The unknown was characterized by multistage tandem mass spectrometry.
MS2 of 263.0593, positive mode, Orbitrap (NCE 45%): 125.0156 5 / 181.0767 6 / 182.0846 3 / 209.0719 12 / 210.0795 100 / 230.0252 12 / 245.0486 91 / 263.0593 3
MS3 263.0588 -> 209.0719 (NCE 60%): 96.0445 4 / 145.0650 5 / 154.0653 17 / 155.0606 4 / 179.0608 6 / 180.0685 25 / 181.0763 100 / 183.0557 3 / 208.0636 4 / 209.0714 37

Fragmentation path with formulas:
C13H12ClN2O2+ -(ClH3O)-> C13H9N2O+
Adduct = [M+H]+
Formula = C13H11ClN2O2
Smiles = Cc1c(Cl)cccc1Nc1ncccc1C(=O)O
Name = Clonixin
